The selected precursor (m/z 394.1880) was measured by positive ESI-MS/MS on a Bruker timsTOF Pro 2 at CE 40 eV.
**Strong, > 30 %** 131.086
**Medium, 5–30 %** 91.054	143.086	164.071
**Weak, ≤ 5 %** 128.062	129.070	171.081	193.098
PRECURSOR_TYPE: [M+H]+. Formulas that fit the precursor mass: C21H23N5O3 (+1.6 ppm), C13H27N7O5S (+3.3 ppm), C13H24FN7O6 (+8.9 ppm), C18H25ClFN7 (-9.3 ppm); 83 CHNOPSFCl formulas within 10 ppm. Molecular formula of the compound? C21H23N5O3. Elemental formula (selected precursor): C21H24N5O3+. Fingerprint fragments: 91.054 = benzyl/tropylium. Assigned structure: COc1ccc(-c2nnn(CC(=O)NC3CCCc4ccccc43)n2)cc1OC.
